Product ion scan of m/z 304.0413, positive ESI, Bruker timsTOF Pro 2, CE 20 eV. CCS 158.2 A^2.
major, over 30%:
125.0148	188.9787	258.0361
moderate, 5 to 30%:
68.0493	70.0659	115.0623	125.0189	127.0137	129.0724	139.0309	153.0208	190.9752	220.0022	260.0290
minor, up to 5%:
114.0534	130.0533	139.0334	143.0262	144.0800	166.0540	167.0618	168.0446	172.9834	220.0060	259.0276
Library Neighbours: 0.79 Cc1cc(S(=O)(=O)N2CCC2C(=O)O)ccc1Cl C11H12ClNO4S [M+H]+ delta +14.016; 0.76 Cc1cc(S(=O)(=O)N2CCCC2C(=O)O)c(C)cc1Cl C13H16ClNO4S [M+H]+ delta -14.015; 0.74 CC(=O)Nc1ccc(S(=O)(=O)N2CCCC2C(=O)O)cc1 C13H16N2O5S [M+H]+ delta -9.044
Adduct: [M+H]+
Formula: C12H14ClNO4S
Precursor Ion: C12H15ClNO4S+
Smiles: C=CCN(CC(=O)O)S(=O)(=O)c1cc(Cl)ccc1C
